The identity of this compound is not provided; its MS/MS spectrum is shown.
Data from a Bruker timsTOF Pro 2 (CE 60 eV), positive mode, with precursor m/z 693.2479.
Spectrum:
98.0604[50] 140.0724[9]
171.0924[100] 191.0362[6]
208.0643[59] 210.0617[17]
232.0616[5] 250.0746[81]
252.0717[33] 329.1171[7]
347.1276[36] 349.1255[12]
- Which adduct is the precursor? [2M+H]+
- Empirical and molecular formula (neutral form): C17H19ClN4O2
- Rings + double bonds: 10
- Detected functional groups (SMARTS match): amide; lactam; benzene ring; pyrazole; aryl chloride
- Give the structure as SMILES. C(=O)(CC1CCCC(=O)N1)Nc1cnn(-c2cccc(Cl)c2)c1C
- Molecule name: N-[1-(3-chlorophenyl)-5-methyl-1H-pyrazol-4-yl]-2-(6-oxopiperidin-2-yl)acetamide
